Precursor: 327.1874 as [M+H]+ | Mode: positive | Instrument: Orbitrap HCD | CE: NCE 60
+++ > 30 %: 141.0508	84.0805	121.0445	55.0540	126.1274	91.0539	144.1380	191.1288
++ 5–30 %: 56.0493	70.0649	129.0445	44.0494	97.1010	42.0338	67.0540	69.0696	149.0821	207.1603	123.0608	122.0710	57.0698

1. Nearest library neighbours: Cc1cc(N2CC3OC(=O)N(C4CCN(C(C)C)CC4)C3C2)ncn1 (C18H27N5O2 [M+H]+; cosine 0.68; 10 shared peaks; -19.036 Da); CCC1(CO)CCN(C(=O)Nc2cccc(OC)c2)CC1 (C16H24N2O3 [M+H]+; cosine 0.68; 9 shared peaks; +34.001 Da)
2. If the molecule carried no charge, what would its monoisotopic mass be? 326.1806
3. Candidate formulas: C17H24F2N2O2 (-1.4 ppm), C14H31ClN2O2S (+2.0 ppm), C20H23FN2O (+2.1 ppm); 16 CHNOPSFCl formulas within 5 ppm
4. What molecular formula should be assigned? C17H24F2N2O2
5. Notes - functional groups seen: alcohol; urea; benzene ring; piperidine; aryl fluoride
6. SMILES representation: CCC1(CO)CCN(C(=O)NC(C)c2ccc(F)cc2F)CC1
